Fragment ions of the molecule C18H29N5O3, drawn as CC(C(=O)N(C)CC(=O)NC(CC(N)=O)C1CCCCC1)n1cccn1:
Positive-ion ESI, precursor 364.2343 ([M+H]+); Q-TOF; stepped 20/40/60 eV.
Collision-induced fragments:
68.050 25 C4H6N+
91.055 23 C7H7+
95.061 999 C5H7N2+
112.113 21 C7H14N+
119.087 28 C9H11+
123.056 38 C6H7N2O+
137.097 42 C9H13O+
154.124 24 C9H16NO+
166.098 589 C8H12N3O+
171.150 53 C9H19N2O+
193.109 74 C9H13N4O+
194.093 467 C9H12N3O2+
211.119 38 C9H15N4O2+
296.197 57 C15H26N3O3+
305.197 36 C16H25N4O2+
347.208 217 C18H27N4O3+
364.235 190 C18H30N5O3+
Ion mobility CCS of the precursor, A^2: 189.3
